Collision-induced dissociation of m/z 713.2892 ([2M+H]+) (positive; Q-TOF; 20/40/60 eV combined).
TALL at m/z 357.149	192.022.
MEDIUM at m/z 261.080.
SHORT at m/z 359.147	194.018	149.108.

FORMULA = C19H21ClN4O
FRAGMENTS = 192.022 C10H7ClNO+
SMILES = Cc1n[nH]c(C)c1C1CCCN1C(=O)c1c(Cl)c2ccccc2n1C
